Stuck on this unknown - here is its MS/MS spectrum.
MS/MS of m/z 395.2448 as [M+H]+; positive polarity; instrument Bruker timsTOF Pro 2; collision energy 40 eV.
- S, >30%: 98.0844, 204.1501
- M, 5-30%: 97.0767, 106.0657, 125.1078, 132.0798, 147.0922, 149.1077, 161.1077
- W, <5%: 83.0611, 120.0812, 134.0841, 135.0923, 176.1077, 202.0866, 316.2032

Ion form [M+H]+; neutral M computed as 395.2448 - 1.0073 = 394.2375.
formula_candidates=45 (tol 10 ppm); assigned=C23H30N4O2; error=+1.6 ppm; rdbe=11
Key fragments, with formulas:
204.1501 C12H18N3+, loss of C11H13NO2
161.1077 C10H13N2+, loss of C13H18N2O2
149.1077 C9H13N2+, loss of C14H18N2O2
147.0922 C9H11N2+, loss of C14H20N2O2
132.0798 C9H10N+, loss of C14H21N3O2
125.1078 C7H13N2+, loss of C16H18N2O2
106.0657 C7H8N+, loss of C16H23N3O2
98.0844 C5H10N2+, loss of C18H21N2O2
97.0767 C5H9N2+, loss of C18H22N2O2
Proposed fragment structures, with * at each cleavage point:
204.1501 *CN1CCN(C(C)c2ccccn2)CC1
132.0798 *c1ccc2c(c1)CCCN2*
125.1078 *CN1CCN(C(*)C)CC1
106.0657 *C(C)c1ccccn1
What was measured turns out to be COc1ccc2c(c1)CCCN2C(=O)CN1CCN(C(C)c2ccccn2)CC1, i.e. C23H30N4O2.
